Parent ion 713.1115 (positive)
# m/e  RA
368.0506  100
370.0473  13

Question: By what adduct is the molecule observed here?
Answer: [2M+Na]+
Question: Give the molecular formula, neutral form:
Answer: C16H15N3O2S2
Question: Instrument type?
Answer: Bruker timsTOF Pro 2
Question: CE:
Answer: 20 eV
Question: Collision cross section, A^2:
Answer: 250.1
